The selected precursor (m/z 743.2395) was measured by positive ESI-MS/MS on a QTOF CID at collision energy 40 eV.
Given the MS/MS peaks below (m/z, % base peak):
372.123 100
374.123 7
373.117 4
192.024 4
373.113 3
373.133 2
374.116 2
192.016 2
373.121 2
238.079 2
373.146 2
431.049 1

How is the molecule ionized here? [2M+H]+. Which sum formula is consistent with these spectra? C16H17N7O2S. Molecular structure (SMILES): Cn1cc(-c2nc(C(=O)N3CCN(c4cnn(C)c4)C(=O)C3)cs2)cn1.
